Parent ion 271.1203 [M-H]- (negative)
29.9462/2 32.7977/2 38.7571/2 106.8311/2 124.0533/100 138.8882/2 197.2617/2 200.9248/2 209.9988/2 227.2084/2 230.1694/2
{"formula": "C14H16N4O2", "smiles": "COc1nccc(NC(=O)NC(C)c2ccccc2)n1", "instrument": "Bruker timsTOF Pro 2", "collision_energy": "20 eV", "ccs": "178.5"}
